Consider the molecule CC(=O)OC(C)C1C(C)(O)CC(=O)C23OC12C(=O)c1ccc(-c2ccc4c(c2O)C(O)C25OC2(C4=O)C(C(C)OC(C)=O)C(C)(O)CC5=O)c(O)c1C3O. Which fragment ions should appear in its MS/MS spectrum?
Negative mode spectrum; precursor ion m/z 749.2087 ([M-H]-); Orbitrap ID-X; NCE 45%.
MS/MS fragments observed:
BEGIN PEAKS
59.0135;1.00 C2H3O2-
87.0084;0.57
83.0499;0.26 C5H7O-
253.0491;0.21 C15H9O4-
83.0135;0.20 C4H3O2-
415.0816;0.20 C24H15O7-
629.1651;0.20 C34H29O12-
406.1052;0.17 C23H18O7-
304.0729;0.17
499.1371;0.16
397.1149;0.16
437.0970;0.16
444.0834;0.15 C25H16O8-
END PEAKS
